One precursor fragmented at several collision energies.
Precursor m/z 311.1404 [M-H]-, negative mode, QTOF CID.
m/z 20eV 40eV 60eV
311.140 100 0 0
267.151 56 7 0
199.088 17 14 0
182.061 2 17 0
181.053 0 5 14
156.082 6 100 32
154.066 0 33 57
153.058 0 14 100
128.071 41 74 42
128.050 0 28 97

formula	C18H20N2O3
smiles	CC1CN(C(=O)CCc2ccnc3ccccc23)CC1C(=O)O
name	rac-(3R,4R)-4-methyl-1-[3-(quinolin-4-yl)propanoyl]pyrrolidine-3-carboxylic acid
